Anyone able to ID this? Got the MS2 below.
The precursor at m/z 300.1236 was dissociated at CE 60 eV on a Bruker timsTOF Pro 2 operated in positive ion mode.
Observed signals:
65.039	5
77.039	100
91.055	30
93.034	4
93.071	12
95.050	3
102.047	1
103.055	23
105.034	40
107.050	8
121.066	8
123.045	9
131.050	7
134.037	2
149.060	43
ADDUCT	[M+H]+
FORMULA	C17H17NO4
SMILES	O=C(O)c1ccc(CNCc2cccc3c2OCCO3)cc1
